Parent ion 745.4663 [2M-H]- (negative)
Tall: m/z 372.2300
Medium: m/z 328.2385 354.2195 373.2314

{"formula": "C21H31N3O3", "fragments": "372.2300 C21H30N3O3-; 354.2195 C21H28N3O2-; 328.2385 C20H30N3O-", "rdbe": "8", "smiles": "CC(C)(C)c1ncc2c(n1)CCN(C(=O)CC1(CC(=O)O)CCCCC1)C2", "instrument": "Bruker timsTOF Pro 2", "collision_energy": "stepped 20/40/60 eV", "ccs": "273.7"}
